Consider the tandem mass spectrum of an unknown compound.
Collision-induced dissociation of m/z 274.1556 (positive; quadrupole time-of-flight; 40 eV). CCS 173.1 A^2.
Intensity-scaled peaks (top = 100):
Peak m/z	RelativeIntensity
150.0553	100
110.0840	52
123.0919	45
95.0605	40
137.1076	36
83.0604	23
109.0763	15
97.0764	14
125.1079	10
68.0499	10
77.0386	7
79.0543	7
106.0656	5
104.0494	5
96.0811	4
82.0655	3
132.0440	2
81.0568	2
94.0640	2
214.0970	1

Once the [M+H]+ adduct is accounted for, M = 274.1556 - 1.0073 = 273.1483 Da.
Of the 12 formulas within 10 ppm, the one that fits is C15H19N3O2 (+2.2 ppm, RDBE 8).
Product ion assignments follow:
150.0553 C8H8NO2+, loss of C7H12N2
137.1076 C8H13N2+, loss of C7H7NO2
123.0919 C7H11N2+, loss of C8H9NO2
110.0840 C6H10N2+, loss of C9H10NO2
95.0605 C5H7N2+, loss of C10H13NO2
For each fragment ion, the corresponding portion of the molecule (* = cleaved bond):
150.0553 *CNc1ccc(C(=O)O)cc1
137.1076 *Cc1cn(C)nc1C(C)C
123.0919 *c1cn(C)nc1C(C)C
95.0605 *Cc1cn(C)nc1*
Answer: C15H19N3O2, CC(C)c1nn(C)cc1CNc1ccc(C(=O)O)cc1
